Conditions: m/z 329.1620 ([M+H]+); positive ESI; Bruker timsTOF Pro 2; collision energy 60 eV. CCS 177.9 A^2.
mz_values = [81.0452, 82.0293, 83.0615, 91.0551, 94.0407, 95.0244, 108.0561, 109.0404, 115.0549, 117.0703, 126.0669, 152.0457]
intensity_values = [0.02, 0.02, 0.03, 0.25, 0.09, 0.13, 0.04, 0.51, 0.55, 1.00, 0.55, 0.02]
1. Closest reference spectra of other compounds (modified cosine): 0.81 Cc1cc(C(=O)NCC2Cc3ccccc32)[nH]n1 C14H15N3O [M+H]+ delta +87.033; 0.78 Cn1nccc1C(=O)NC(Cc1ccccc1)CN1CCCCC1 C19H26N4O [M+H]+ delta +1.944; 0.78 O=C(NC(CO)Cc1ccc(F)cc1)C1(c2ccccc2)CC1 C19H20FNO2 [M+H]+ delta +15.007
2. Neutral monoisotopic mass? 328.1535
3. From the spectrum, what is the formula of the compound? C17H20N4O3
4. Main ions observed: 126.0669 C5H8N3O+, 117.0703 C9H9+, 115.0549 C9H7+, 109.0404 C5H5N2O+, 91.0551 C7H7+
5. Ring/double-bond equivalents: 10
6. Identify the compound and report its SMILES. COc1nccc(NC(=O)N(CCO)C2CCc3ccccc32)n1
